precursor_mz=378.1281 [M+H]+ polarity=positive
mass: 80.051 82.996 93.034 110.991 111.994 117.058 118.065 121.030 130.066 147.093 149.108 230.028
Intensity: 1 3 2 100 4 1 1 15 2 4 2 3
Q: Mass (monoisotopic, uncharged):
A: 377.1198
Q: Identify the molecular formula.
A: C21H19N3O2S
Q: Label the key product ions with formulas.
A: 230.028 C12H8NO2S+, 147.093 C9H11N2+, 110.991 C5H3OS+
Q: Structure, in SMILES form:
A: c1ccsc1C(=O)Nc1ccc(C(=O)N2CCCC2c2cccnc2)cc1
Q: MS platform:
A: Bruker timsTOF Pro 2
Q: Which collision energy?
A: 60 eV
Q: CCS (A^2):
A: 185.3
